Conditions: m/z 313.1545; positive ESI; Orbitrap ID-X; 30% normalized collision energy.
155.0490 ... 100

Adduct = [M+H]+
Neutral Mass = 312.1474
Formula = C18H20N2O3
Fragments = 155.0490 C11H7O+
Smiles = O=C(O)CCN1CCN(C(=O)c2cccc3ccccc23)CC1
